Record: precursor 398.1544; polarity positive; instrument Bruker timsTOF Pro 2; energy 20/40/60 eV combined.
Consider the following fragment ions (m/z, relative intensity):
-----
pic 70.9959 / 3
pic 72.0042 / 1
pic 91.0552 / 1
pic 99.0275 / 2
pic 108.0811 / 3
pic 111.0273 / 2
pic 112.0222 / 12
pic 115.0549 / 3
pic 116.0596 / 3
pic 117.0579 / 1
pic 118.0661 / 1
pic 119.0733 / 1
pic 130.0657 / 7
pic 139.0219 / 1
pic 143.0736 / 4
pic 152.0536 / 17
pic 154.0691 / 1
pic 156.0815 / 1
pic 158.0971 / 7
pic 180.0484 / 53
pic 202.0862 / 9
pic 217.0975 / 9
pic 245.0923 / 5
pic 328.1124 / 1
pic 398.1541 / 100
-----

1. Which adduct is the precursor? [M+H]+
2. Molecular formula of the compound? C21H23N3O3S
3. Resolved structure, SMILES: s1c(CC2CC2)nc(C)c1C(=O)N1CCc2c(cccc2N2CCOC2=O)C1
